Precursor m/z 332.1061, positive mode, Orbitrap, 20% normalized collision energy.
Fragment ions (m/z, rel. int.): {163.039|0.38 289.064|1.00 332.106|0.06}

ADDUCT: [M+H]+
CANDIDATE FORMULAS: C16H17N3O3S (-0.7 ppm), C11H24Cl2N3O2P (+1.5 ppm), C16H14F5NO (-2.2 ppm); 34 CHNOPSFCl formulas within 5 ppm
FORMULA: C16H17N3O3S
FRAGMENTS: 289.064 C14H13N2O3S+, 163.039 C9H7O3+
SMILES: CN1CCc2nc(NC(=O)c3ccc4c(c3)OCCO4)sc2C1
